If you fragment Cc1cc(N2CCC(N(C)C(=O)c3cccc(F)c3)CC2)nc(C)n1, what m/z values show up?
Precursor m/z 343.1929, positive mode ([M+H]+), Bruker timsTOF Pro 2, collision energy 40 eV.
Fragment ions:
M/Z	Abund	annotation
136.0874	100	C7H10N3+
190.1345	99
343.1944	41	C19H24FN4O+
123.0248	25	C7H4FO+
162.1039	12
220.1138	7	C13H15FNO+
107.0614	3
192.0826	3	C11H11FNO+
142.0661	3
150.1033	2
